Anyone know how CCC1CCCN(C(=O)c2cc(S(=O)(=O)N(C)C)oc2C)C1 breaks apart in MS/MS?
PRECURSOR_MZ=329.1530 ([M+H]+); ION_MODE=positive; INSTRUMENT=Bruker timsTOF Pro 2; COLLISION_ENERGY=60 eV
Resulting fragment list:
81.058 8
82.065 100
84.081 6
92.017 9
94.029 6
94.065 6
96.081 59
108.021 7
109.029 73
109.053 24
112.113 11
122.061 6
124.076 53
164.107 8
178.123 9
216.034 10
CCS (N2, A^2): 180.8
